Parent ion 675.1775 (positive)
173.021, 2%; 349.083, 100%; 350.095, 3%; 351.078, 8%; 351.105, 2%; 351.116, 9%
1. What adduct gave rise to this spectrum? [2M+Na]+
2. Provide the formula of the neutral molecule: C14H18N2O5S
3. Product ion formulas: 349.083 C14H18N2NaO5S+
4. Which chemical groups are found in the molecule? ester, amide, methoxy, sulfonamide, benzene ring, piperidine
5. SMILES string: c1(C(=O)OC)ccc(S(=O)(=O)N2CCCC(C(N)=O)C2)cc1
6. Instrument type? Bruker timsTOF Pro 2
7. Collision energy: 20/40/60 eV combined
8. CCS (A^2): 260.1
